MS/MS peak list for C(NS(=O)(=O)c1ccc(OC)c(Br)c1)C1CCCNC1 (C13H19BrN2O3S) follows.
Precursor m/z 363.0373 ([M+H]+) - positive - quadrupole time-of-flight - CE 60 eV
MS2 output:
• 68.050 — 4,
• 76.031 — 7,
• 77.040 — 7,
• 78.047 — 30,
• 78.052 — 4,
• 79.018 — 7,
• 79.022 — 4,
• 82.065 — 15,
• 84.082 — 4,
• 93.029 — 3,
• 98.098 — 4,
• 154.950 — 100,
• 156.964 — 12,
• 169.937 — 74,
• 182.956 — 4,
• 184.961 — 25,
• 188.952 — 3,
• 200.956 — 28,
• 212.966 — 12
Collision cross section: 177.6
